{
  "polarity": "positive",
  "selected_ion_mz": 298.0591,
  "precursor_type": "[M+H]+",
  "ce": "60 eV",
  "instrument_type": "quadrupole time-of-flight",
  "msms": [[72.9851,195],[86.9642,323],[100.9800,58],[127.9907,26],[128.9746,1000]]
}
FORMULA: C12H12ClN3O4
SMILES: O=C(NC1COCC1Oc1cn[nH]c1)c1ccoc1Cl
